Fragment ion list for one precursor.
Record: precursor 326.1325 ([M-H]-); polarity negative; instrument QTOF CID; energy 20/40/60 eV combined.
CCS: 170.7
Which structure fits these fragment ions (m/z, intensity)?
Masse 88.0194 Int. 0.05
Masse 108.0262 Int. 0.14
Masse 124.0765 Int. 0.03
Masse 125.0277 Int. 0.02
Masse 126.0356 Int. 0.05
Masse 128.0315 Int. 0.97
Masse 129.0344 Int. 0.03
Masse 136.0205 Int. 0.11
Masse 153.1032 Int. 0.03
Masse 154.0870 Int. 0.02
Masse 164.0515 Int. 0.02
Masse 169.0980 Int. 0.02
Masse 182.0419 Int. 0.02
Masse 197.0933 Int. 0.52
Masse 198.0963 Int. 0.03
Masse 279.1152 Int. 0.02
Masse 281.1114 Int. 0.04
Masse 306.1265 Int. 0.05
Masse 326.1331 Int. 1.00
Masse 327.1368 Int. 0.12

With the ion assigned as [M-H]-, the free molecule has mass 326.1325 + 1.0073 = 327.1398.
Within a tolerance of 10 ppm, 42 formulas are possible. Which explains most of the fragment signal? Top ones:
C15H19F2N3O3 +1.0 ppm, 93%
C8H19F2N9OS -1.1 ppm, 87%
C9H20F2N7O2P +4.2 ppm, 86%
C11H26N3O4PS +4.9 ppm, 83%
C8H16F3N9O2 +5.7 ppm, 87%
Fragment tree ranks C15H19F2N3O3 first (+1.0 ppm, RDBE 7).
Annotated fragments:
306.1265 C15H17FN3O3-, loss of hydrogen fluoride (FH)
281.1114 C14H15F2N2O2-, loss of formamide (or NH3 + CO) (CH3NO)
197.0933 C9H13N2O3-, loss of C6H5F2N
153.1032 C8H13N2O-, loss of C7H5F2NO2
136.0205 C7H3FNO-, loss of C8H15FN2O2
128.0315 C6H4F2N-, loss of C9H14N2O3
88.0194 C6H2N-, loss of C9H16F2N2O3
Bond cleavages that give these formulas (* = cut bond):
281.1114 *C1(O)CCCN(C(C)C(=O)Nc2cc(F)ccc2F)C1
197.0933 *C(=O)C(C)N1CCCC(O)(C(N)=O)C1
153.1032 *C(C)N1CCCC(*)(C(N)=O)C1
128.0315 *Nc1cc(F)ccc1F
Everything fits CC(C(=O)Nc1cc(F)ccc1F)N1CCCC(O)(C(N)=O)C1, a C15H19F2N3O3 molecule.
